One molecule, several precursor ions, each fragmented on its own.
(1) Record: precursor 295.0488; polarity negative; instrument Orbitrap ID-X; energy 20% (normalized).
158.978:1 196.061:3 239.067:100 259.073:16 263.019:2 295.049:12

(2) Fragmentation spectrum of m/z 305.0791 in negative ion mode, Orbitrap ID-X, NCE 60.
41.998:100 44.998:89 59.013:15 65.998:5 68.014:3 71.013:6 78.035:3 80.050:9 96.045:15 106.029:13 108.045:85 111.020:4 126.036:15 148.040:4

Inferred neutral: 260.0794 from 295.0488 as [M+Cl]-; 260.0809 from 305.0791 as [M+HCOO]-
Question: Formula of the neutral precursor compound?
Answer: C10H13FN2O5
Question: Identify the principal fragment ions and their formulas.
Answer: from the [M+Cl]- precursor, 259.073 C10H12FN2O5-, 239.067 C10H11N2O5-, 196.061 C9H10NO4-
Question: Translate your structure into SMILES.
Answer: CC1(F)C(O)C(CO)OC1n1ccc(=O)[nH]c1=O
